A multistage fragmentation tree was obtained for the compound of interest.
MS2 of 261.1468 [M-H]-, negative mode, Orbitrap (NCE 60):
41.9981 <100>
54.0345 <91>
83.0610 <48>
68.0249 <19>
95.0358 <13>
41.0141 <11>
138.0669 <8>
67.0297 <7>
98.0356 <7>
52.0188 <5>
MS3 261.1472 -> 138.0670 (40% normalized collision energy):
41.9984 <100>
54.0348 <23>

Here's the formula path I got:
C12H17N6O- -(C6H9N3)-> C6H8N3O-
Q: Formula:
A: C12H18N6O
Q: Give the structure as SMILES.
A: Cc1cc(C(=O)NCc2nncn2C(C)C)n(C)n1
